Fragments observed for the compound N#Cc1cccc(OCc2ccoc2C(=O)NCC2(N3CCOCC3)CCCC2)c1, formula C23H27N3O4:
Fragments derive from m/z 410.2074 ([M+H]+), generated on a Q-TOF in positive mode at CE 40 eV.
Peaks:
MZ 88.076 INT 976 (C4H10NO+)
MZ 109.029 INT 383 (C6H5O2+)
MZ 124.040 INT 999 (C6H6NO2+)
MZ 136.040 INT 415 (C7H6NO2+)
MZ 161.097 INT 239
MZ 175.076 INT 498 (C11H11O2+)
MZ 176.107 INT 260 (C11H14NO+)
MZ 204.103 INT 907 (C12H14NO2+)
Ion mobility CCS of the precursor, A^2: 192.5
